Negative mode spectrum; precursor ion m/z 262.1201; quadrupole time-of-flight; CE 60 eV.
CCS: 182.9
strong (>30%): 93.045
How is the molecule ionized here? [M-H]-
Best-fit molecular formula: C13H17N3O3
Calculated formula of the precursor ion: C13H16N3O3-
Fragment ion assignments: 93.045 C5H5N2-
Identify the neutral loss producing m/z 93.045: C8H11NO3
Anyone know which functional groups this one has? carboxylic acid, amide, piperidine
Structure, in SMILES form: Cc1cc(C(=O)N2CCCCC2CC(=O)O)cnn1
Name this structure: 2-[1-(6-methylpyridazine-4-carbonyl)piperidin-2-yl]acetic acid
